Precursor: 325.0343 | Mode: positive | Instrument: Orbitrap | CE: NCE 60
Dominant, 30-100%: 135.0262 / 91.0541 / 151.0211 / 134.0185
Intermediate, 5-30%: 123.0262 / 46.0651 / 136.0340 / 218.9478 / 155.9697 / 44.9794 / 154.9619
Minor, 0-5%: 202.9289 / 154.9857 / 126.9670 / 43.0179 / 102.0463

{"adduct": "[M+H]+", "formula": "C10H16N2O4S3", "class": "Organoheterocyclic compounds > Thiophenes > 2,3,5-trisubstituted thiophenes", "smiles": "CCNC1CC(C)S(=O)(=O)c2sc(S(N)(=O)=O)cc21", "name": "dorzolamide"}
